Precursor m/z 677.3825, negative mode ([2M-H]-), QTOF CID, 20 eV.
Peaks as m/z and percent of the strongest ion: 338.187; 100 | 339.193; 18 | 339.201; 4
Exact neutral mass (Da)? 339.1947
MolecularFormula: C20H25N3O2
